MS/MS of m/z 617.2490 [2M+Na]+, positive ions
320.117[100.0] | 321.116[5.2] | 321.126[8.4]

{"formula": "C14H17F2N3O2", "smiles": "C1(=O)CCN(C(=O)NCCc2cc(F)ccc2F)CCN1", "instrument": "Bruker timsTOF Pro 2", "collision_energy": "20/40/60 eV combined", "ccs": "224.6"}
